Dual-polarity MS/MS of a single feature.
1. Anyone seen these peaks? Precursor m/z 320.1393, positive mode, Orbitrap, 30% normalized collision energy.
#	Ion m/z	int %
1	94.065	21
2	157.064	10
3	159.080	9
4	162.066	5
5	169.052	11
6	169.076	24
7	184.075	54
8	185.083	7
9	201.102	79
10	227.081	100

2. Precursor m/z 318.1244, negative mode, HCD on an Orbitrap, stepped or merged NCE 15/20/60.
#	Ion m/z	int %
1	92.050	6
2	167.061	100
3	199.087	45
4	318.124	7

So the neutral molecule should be 319.1320 from 320.1393 as [M+H]+, 319.1317 from 318.1244 as [M-H]-.
Elemental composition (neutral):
C19H17N3O2
Fragmentation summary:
from the [M-H]- precursor, 199.087 C12H11N2O-; 167.061 C11H7N2-; 92.050 C6H6N-
Inferred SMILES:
COc1ccc2ccccc2c1C=NNC(=O)Nc1ccccc1
Title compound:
2-methoxy-1-naphthaldehyde N-phenylsemicarbazone
